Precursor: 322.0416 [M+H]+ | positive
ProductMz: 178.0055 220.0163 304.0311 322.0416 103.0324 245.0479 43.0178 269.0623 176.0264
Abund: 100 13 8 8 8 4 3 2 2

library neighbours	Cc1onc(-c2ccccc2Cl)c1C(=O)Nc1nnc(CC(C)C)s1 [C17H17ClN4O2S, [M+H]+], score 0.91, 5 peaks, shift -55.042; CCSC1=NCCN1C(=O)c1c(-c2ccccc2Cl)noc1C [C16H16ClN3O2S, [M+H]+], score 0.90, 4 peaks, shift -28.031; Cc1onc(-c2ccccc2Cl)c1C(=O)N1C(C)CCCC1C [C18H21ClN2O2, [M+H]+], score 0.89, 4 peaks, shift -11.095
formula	C14H12ClN3O2S
fragments	304.0311 C14H11ClN3OS+; 220.0163 C11H7ClNO2+; 178.0055 C9H5ClNO+; 103.0324 C3H7N2S+
smiles	n1oc(C)c(C(=O)NC2=NCCS2)c1-c1ccccc1Cl
instrument	Orbitrap ID-X
collision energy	30% (normalized)
